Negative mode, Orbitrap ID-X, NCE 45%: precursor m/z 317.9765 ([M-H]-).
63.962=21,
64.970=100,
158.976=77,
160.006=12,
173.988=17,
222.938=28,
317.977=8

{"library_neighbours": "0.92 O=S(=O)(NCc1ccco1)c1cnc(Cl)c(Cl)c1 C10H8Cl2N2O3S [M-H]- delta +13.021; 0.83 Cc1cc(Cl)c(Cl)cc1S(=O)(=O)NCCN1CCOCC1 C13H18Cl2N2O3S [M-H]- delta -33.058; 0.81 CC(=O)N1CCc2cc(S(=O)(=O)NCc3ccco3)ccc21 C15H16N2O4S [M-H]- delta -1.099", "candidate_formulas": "C12H11Cl2NO3S (+0.3 ppm), C8HClF3N7O2 (+1.7 ppm), C9H7FN3O5PS (+3.0 ppm), C9H12Cl2FNO4S (-3.2 ppm), C7H9F3N3O2PS2 (+3.7 ppm); 35 CHNOPSFCl formulas within 5 ppm", "formula": "C12H11Cl2NO3S", "fragments": "222.938 C7H5Cl2O2S-, 158.976 C7H5Cl2-, 64.970 HO2S-", "smiles": "Cc1cc(Cl)c(Cl)cc1S(=O)(=O)NCc1ccco1", "name": "[(4,5-dichloro-2-methylphenyl)sulfonyl](2-furylmethyl)amine"}
